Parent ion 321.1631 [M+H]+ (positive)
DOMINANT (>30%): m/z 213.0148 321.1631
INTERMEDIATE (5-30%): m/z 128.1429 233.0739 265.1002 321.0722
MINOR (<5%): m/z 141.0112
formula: C17H24N2O2S
instrument: Orbitrap ID-X
collision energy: NCE 20%
